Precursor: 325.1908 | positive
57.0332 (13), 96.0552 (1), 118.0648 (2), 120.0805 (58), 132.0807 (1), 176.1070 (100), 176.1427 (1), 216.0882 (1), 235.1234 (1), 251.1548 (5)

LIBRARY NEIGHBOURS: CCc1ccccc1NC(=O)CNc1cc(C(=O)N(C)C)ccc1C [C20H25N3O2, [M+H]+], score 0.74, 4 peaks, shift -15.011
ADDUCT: [M+H]+
FORMULA: C20H24N2O2
PRECURSOR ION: C20H25N2O2+
GROUPS: amide; benzene ring
SMILES: CCC(=O)N(CCN(C(=O)CC)c1ccccc1)c1ccccc1
INSTRUMENT: Orbitrap ID-X
COLLISION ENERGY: NCE 60%
